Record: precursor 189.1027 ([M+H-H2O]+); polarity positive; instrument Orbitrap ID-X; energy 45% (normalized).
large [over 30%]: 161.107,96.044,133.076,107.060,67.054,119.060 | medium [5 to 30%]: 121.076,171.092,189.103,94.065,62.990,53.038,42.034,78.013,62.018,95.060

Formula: C11H14N2O2
Fragments: 161.107 C10H13N2+; 133.076 C8H9N2+; 107.060 C6H7N2+; 96.044 C5H6NO+; 67.054 C5H7+
Neutral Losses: CO (carbon monoxide) to 161.107
Smiles: O=C(O)C1CCCN(c2ccccn2)C1
